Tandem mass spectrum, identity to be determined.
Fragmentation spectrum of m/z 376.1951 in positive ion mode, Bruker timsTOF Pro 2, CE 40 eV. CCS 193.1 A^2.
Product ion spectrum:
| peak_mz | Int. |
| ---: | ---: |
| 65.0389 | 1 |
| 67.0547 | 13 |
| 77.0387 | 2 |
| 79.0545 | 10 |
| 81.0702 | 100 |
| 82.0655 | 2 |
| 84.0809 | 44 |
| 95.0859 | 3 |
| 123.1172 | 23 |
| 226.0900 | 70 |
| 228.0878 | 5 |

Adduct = [M+H]+
Formula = C21H29NO3S
Smiles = C1(C(=O)N2CCC(S(=O)(=O)c3ccccc3)CC2)CCC2(CCC2)CC1
Name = 4-(benzenesulfonyl)-1-{spiro[3.5]nonane-7-carbonyl}piperidine
